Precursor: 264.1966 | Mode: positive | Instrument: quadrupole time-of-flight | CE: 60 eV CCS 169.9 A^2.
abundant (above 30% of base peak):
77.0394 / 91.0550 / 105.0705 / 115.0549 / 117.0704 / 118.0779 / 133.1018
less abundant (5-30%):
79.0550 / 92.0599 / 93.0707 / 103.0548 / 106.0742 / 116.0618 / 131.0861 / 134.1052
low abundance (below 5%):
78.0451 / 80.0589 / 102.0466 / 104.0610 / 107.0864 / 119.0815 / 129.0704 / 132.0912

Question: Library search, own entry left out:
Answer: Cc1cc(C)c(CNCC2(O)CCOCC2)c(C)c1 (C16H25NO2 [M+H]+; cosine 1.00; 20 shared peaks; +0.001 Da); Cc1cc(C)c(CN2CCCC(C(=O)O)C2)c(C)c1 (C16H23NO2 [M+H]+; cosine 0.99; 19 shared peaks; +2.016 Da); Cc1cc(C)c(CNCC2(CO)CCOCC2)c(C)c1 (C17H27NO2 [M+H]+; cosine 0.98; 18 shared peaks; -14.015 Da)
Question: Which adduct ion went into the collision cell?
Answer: [M+H]+
Question: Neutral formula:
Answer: C16H25NO2
Question: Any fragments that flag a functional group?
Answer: 91.0550 = benzyl/tropylium, 77.0394 = phenyl
Question: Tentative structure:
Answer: Cc1cc(C)c(CNCC2(O)CCOCC2)cc1C
